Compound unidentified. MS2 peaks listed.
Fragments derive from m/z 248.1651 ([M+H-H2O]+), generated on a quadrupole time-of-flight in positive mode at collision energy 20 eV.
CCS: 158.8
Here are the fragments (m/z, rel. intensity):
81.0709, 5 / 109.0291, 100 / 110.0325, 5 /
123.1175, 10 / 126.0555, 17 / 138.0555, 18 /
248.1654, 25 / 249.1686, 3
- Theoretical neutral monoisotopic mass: 265.1678
- Parent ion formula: C15H22NO2+
- Annotate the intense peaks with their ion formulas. 138.0555 C7H8NO2+; 126.0555 C6H8NO2+; 123.1175 C9H15+; 109.0291 C6H5O2+; 81.0709 C6H9+
- Assign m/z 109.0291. C6H5O2+
- Which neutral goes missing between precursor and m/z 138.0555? C8H14
- Which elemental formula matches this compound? C15H23NO3
- Count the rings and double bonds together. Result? 5
- Structural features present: amide, alcohol, furan
- Canonical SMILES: Cc1occc1C(=O)NCC(C)(O)C1CCCCC1
